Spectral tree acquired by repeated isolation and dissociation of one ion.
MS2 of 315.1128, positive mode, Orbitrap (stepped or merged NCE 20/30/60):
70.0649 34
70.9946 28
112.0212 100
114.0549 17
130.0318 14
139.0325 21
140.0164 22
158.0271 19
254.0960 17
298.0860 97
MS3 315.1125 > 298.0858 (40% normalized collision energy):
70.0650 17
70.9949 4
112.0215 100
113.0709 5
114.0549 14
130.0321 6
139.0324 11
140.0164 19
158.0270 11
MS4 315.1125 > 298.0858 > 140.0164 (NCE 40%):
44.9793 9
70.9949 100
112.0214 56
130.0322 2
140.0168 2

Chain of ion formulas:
C12H19N4O4S+ -(H3N)-> C12H16N3O4S+ -(C6H10N2O3)-> C6H6NOS+
Adduct: [M+H]+
Formula: C12H18N4O4S
Smiles: Cc1nc(CC(=O)NC(CCCNC(N)=O)C(=O)O)cs1
